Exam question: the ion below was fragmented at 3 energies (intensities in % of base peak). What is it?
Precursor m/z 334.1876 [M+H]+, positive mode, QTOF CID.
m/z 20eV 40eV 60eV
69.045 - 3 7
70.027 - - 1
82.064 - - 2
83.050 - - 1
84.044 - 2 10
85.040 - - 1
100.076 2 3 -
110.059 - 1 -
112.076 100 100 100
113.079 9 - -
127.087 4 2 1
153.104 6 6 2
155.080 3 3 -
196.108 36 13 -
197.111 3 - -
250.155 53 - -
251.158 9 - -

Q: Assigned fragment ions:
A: 250.155 C13H20N3O2+; 196.108 C9H14N3O2+; 112.076 C6H10NO+; 84.044 C4H6NO+
Q: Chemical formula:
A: C16H23N5O3
Q: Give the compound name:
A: (2R,3S)-4-[(3-cyclopentyl-1,2,4-oxadiazol-5-yl)methyl]-2-methyl-3-(3-methyl-1,2,4-oxadiazol-5-yl)morpholine
Q: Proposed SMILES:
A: C1CCC(c2noc(CN3CCOC(C)C3c3nc(C)no3)n2)C1
